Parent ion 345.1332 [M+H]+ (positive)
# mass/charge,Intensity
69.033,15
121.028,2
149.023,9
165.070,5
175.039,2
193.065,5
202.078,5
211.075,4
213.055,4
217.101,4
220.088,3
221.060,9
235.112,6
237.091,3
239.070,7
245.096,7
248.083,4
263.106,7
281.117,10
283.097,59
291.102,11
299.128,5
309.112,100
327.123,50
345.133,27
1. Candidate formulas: C19H20O6 (-0.2 ppm), C15H17ClN8 (-1.6 ppm), C16H12N10 (+3.7 ppm); 40 CHNOPSFCl formulas within 5 ppm
2. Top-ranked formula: C19H20O6
3. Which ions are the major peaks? 327.123 C19H19O5+; 309.112 C19H17O4+; 283.097 C17H15O4+
4. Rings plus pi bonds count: 10
5. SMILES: CC1CC(=O)C2=C(C1)CC(O)C1(O)C2C(=O)c2cccc(O)c2C1O
6. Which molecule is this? Elmycin A
7. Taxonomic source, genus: Streptomyces
8. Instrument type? Orbitrap ID-X
9. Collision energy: NCE 15/20/60 merged
